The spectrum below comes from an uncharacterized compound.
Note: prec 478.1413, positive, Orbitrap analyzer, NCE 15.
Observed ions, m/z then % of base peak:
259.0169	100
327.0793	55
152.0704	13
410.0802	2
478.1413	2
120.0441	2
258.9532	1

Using [M+H]+, the arithmetic 478.1413 - 1.0073 gives 477.1340 Da for M.
formula_candidates=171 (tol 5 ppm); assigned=C25H23N3O5S; error=-3.8 ppm; rdbe=16
Candidate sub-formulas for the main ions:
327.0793 C17H15N2O3S+, loss of C8H9NO2
259.0169 C12H7N2O3S+, loss of C13H17NO2
152.0704 C8H10NO2+, loss of C17H14N2O3S
Compound: COC(=O)c1ccccc1NC(=O)CSc1nc2c(oc3ccccc32)c(=O)n1C1CCCC1; Formula: C25H23N3O5S
